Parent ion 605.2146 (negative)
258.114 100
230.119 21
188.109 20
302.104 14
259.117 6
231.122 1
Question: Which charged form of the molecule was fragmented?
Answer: [2M-H]-
Question: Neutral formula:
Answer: C16H17NO5
Question: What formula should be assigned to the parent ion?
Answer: C32H33N2O10-
Question: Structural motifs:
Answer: carboxylic acid, amide, benzene ring, furan
Question: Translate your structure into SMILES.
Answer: CC(C)OCc1cccc(NC(=O)c2cc(C(=O)O)co2)c1
Question: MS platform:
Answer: Bruker timsTOF Pro 2
Question: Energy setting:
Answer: 40 eV
Question: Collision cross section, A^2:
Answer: 256.2
